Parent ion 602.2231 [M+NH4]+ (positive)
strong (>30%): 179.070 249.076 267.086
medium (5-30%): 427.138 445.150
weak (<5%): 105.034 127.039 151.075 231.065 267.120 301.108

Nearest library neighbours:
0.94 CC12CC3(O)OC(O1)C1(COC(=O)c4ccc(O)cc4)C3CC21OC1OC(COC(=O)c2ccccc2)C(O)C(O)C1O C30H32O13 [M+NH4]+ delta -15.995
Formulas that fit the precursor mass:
C30H32O12 (-0.2 ppm), C23H38ClN2O11P (-1.5 ppm), C25H41ClO9S2 (+2.1 ppm); 370 CHNOPSFCl formulas within 5 ppm
Determine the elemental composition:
C30H32O12
What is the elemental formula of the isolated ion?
C30H36NO12+
Single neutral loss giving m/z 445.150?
C7H11NO3
Degrees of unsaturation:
15
Biosynthetic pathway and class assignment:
Terpenoids; Monoterpenoids; Pinane monoterpenoids
Annotation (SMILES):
O(C1OC(COC(=O)c2ccccc2)C(O)C(O)C1O)C12CC3C4(O)CC1(C)OC(O4)C32COC(=O)c1ccccc1
Annotated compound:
Benzoylpaeoniflorin
Dominant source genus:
Paeonia
MS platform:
Orbitrap ID-X
CE:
NCE 15
